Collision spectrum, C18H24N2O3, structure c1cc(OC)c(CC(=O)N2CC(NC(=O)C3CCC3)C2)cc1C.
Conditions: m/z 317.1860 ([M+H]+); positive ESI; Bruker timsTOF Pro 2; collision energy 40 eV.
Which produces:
peaks <- data.frame(productMz = c(74.060, 77.039, 79.054, 82.065, 103.054, 105.070, 107.086, 108.082, 110.060, 127.087, 128.071, 135.081, 138.092, 155.118, 156.102, 236.128),
  RelativeIntensity = c(85, 35, 62, 22, 37, 561, 77, 21, 24, 33, 51, 999, 20, 164, 69, 33))
Collision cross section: 179.1
